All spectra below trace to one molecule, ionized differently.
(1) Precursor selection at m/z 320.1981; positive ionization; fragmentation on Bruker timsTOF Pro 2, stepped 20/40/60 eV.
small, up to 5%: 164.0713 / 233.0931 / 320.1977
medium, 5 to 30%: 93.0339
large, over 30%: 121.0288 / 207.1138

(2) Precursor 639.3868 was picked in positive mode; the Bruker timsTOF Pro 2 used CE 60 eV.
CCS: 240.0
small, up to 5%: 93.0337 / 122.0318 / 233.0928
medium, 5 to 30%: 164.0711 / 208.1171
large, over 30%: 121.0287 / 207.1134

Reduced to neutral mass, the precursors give 319.1908 from 320.1981 as [M+H]+, 319.1898 from 639.3868 as [2M+H]+.
Q: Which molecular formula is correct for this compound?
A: C17H25N3O3
Q: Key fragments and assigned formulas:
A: from the [2M+H]+ precursor, 207.1134 C11H15N2O2+, 164.0711 C9H10NO2+, 121.0287 C7H5O2+
Q: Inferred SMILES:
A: CC(C)(C)CNC(=O)N1CCN(C(=O)c2cccc(O)c2)CC1
